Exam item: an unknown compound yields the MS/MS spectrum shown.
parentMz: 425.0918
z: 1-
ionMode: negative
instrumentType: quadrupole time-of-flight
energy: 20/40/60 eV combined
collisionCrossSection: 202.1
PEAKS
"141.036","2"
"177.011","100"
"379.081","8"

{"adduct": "[M+HCOO]-", "formula": "C21H17ClN2O3", "smiles": "NC(=O)C1Cc2ccccc2N1C(=O)COc1ccc(Cl)c2ccccc12"}
